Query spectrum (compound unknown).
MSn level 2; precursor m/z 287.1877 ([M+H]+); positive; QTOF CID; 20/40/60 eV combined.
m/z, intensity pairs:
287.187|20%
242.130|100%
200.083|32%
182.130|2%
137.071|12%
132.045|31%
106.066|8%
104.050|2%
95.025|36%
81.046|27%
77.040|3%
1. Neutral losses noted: C2H7N (dimethylamine or ethylamine) to 242.130
2. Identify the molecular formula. C16H22N4O
3. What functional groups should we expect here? amide; tertiary amine; benzene ring; pyrazole
4. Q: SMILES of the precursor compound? CC(C)n1ccc(C(=O)Nc2ccccc2CN(C)C)n1
